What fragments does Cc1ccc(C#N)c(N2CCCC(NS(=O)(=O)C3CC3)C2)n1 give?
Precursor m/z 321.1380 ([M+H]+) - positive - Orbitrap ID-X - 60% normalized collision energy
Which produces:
55.0541 8 C4H7+
119.0602 10 C7H7N2+
135.0551 11
146.0711 92 C8H8N3+
158.0710 9 C9H8N3+
172.0869 100 C10H10N3+
183.0917 18 C12H11N2+
200.1182 64 C12H14N3+
